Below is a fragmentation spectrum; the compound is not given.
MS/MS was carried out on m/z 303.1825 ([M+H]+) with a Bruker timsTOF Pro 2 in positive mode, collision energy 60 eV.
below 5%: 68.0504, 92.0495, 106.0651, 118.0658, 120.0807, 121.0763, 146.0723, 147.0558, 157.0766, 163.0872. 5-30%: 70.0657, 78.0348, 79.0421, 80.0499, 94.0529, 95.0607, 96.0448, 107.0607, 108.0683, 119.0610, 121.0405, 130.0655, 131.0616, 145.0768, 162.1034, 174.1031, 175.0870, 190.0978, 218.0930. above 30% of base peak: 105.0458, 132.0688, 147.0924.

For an [M+H]+ ion, the uncharged species has mass 303.1825 - 1.0073 = 302.1752 Da.
Mass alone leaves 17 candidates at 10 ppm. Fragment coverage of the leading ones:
C9H22N10S +0.9 ppm, 73%
C16H22N4O2 +3.1 ppm, 100%
C11H23ClN8 +6.0 ppm, 46%
C9H19FN10O +8.2 ppm, 94%
C11H20F2N8 -8.9 ppm, 68%
Going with C16H22N4O2 here - most fragments fit it, +3.1 ppm off, RDBE 8.
Product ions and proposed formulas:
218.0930 C11H12N3O2+, loss of C5H11N
147.0924 C9H11N2+, loss of C7H12N2O2
132.0688 C8H8N2+, loss of C8H15N2O2
121.0405 C6H5N2O+, loss of C10H18N2O
107.0607 C6H7N2+, loss of C10H16N2O2
105.0458 C6H5N2+, loss of C10H18N2O2
96.0448 C5H6NO+, loss of C11H17N3O
95.0607 C5H7N2+, loss of C11H16N2O2
78.0348 C5H4N+, loss of C11H19N3O2
The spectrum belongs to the C16H22N4O2 compound C1CC1CCNC(=O)NC1CCCN(c2cccnc2)C1=O.
